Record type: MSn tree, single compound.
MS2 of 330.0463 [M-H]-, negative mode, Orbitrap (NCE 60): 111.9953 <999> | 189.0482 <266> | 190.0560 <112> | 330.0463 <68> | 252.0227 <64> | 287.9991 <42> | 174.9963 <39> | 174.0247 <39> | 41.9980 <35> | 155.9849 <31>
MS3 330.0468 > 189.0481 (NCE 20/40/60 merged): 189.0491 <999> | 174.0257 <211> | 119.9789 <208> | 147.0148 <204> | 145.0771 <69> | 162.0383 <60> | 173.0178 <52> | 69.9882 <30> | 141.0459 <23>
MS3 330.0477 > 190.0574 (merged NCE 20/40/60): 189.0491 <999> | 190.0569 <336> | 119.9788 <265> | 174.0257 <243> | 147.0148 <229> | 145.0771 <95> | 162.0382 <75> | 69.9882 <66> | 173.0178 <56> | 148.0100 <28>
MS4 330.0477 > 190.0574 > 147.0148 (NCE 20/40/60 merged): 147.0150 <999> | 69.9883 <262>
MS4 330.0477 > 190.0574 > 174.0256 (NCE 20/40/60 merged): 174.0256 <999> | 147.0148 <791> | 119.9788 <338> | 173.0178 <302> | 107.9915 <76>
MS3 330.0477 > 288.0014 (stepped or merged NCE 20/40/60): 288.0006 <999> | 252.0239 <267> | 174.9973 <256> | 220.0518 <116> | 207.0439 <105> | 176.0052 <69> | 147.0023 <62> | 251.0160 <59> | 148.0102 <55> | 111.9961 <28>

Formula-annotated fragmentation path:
C16H13ClN3OS- -(C6H3ClNO)-> C10H10N2S- -(C2H5N)-> C8H5NS-
C16H13ClN3OS- -(C6H3ClNO)-> C10H10N2S- -(CH4)-> C9H6N2S-
C16H13ClN3OS- -(C3H6)-> C13H7ClN3OS-
formula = C16H14ClN3OS
smiles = N#Cc1c(NC(=O)c2cccnc2Cl)sc2c1CCC(C)C2
